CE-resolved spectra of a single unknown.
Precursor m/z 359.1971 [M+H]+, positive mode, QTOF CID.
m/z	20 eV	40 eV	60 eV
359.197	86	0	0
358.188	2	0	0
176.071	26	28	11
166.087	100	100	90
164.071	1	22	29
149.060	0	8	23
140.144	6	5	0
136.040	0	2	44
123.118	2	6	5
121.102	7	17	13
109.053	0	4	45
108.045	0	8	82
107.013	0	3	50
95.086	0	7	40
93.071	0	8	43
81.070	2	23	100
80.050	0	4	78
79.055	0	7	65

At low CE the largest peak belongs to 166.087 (C9H12NO2+); by high CE, 81.070 (C6H9+) is largest.
1. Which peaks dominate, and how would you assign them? 176.071 C10H10NO2+, 166.087 C9H12NO2+, 164.071 C9H10NO2+, 149.060 C9H9O2+, 136.040 C7H6NO2+, 121.102 C9H13+, 109.053 C6H7NO+, 108.045 C6H6NO+
2. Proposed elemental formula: C20H26N2O4
3. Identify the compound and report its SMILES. O=C(NCCC1CC2CCC1C2)C(=O)Nc1ccc2c(c1)OCCCO2
